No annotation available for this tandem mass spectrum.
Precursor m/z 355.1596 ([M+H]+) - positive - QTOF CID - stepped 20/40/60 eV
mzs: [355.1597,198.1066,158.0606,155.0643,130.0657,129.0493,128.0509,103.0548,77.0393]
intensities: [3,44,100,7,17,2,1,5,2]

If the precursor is [M+H]+, then M = 355.1596 - 1.0073 = 354.1523 Da.
formula_candidates=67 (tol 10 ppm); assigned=C19H22N4OS; error=+2.5 ppm; rdbe=11
Consistent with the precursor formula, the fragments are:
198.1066 C9H16N3S+, loss of C10H7NO
158.0606 C10H8NO+, loss of C9H15N3S
155.0643 C7H11N2S+, loss of C12H12N2O
130.0657 C9H8N+, loss of C10H15N3OS; indolylmethyl (quinolinium)
Cleaved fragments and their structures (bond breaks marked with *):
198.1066 *N1CCN(c2nc(C)c(C)s2)CC1
158.0606 *C(=O)c1c(C)[nH]c2ccccc12
130.0657 *c1c(C)[nH]c2ccccc12
Spectrum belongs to 3-[4-(4,5-dimethyl-1,3-thiazol-2-yl)piperazine-1-carbonyl]-2-methyl-1H-indole (C19H22N4OS); structure given as Cc1nc(N2CCN(C(=O)c3c(C)[nH]c4ccccc34)CC2)sc1C.
